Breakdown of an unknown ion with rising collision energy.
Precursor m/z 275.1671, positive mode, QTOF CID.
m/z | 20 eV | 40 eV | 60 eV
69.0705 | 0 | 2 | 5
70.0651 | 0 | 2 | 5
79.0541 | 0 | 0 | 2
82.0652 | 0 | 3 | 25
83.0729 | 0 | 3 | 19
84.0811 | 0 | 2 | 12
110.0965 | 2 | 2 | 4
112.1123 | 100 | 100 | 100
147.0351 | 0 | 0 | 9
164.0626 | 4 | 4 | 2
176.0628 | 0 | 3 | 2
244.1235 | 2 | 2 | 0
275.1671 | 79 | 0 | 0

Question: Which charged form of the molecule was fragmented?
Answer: [M+H]+
Question: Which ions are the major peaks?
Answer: 112.1123 C7H14N+; 84.0811 C5H10N+; 83.0729 C5H9N+; 82.0652 C5H8N+
Question: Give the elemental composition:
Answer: C15H19FN4
Question: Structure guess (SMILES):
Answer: CN1CCC(CNc2ncnc3cccc(F)c23)CC1
